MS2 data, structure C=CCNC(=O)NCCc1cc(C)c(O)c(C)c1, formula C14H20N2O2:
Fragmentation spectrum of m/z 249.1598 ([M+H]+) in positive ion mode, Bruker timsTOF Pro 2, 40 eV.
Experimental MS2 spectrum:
strong (>30%): 149.0972 121.1021 105.0706
medium (5-30%): 134.0735 131.0865 116.0628 93.0705 91.0549
